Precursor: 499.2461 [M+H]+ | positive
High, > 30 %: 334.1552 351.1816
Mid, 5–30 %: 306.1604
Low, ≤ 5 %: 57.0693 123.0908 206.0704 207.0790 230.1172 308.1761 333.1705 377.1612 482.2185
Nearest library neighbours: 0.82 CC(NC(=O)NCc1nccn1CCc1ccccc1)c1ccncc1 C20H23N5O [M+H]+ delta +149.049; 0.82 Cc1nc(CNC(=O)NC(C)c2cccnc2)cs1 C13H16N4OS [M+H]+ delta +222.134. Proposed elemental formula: C28H30N6O3. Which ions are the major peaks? 351.1816 C20H23N4O2+; 334.1552 C20H20N3O2+; 306.1604 C19H20N3O+; 230.1172 C14H16NO2+. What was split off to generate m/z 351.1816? C8H8N2O. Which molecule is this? Sograzepide. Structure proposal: CNc1cccc(NC(=O)NC2N=C(c3ccccn3)c3ccccc3N(CC(=O)C(C)(C)C)C2=O)c1. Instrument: Orbitrap ID-X. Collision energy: NCE 20%.
